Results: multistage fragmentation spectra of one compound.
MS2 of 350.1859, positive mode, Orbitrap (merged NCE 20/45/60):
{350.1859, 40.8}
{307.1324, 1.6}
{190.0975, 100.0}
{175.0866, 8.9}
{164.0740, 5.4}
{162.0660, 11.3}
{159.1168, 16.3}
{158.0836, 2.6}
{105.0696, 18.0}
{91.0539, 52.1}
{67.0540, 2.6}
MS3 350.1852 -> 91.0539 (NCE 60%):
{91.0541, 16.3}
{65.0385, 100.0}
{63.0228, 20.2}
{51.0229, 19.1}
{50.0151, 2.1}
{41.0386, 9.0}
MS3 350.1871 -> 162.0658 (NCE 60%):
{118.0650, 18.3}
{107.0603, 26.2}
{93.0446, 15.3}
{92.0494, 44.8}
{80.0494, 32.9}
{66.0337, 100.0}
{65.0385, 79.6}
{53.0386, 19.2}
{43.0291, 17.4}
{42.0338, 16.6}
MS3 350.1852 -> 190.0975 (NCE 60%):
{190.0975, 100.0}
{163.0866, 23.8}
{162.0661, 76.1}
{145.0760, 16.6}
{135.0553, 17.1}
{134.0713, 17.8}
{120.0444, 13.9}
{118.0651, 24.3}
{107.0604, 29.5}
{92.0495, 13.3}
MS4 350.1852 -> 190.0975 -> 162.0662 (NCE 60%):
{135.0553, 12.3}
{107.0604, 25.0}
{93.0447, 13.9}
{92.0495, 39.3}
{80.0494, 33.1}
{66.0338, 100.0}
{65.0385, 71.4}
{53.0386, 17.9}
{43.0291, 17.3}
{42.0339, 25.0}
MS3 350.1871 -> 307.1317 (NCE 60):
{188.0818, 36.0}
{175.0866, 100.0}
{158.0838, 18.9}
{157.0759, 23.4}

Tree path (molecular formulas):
C21H24N3O2+ -(C14H17N3O2)-> C7H7+
C21H24N3O2+ -(C13H16O)-> C8H8N3O+
C21H24N3O2+ -(C11H12O)-> C10H12N3O+ -(C2H4)-> C8H8N3O+
C21H24N3O2+ -(C3H7)-> C18H17N3O2+
{"adduct": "[M+H]+", "formula": "C21H23N3O2", "smiles": "c1ccc(C(c2nc(-c3c4n(c(C)cc3=O)CCC4)no2)C(C)C)cc1"}
